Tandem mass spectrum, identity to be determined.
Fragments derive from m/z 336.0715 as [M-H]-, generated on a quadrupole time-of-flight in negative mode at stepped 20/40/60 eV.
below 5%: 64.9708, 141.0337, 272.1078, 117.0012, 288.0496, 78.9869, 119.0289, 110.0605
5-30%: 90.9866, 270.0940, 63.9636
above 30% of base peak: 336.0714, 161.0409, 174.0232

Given [M-H]-, one obtains M = 336.0715 + 1.0073 = 337.0788 Da.
There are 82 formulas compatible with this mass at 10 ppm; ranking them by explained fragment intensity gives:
C16H16FNO4S +1.1 ppm, 100%
C9H22ClFN3O3PS -1.3 ppm, 100%
C10H17FN5O3PS +4.2 ppm, 100%
C19H15NO3S +4.5 ppm, 99%
C13H17F2NO5S -2.3 ppm, 97%
Although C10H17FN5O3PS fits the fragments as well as C16H16FNO4S does, the formula is C16H16FNO4S (+1.1 ppm, RDBE 9).
Fragment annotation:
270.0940 C16H13FNO2-, loss of H2O2S
174.0232 C6H8NO3S-, loss of C10H7FO
161.0409 C10H6FO-, loss of C6H9NO3S
141.0337 C10H5O-, loss of C6H10FNO3S
90.9866 C2H3O2S-, loss of C14H12FNO2
64.9708 HO2S-, loss of C16H14FNO2
63.9636 O2S-, loss of C16H15FNO2
Cleavage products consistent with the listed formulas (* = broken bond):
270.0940 *CCC(C*)CNC(=O)c1ccc(-c2ccc(F)cc2)o1
174.0232 *C(=O)NCC1CCS(=O)(=O)C1
161.0409 *c1ccc(-c2ccc(F)cc2)o1
141.0337 *c1ccc(-c2ccc(*)o2)cc1
Spectrum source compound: O=C(NCC1CCS(=O)(=O)C1)c1ccc(-c2ccc(F)cc2)o1, C16H16FNO4S.
Be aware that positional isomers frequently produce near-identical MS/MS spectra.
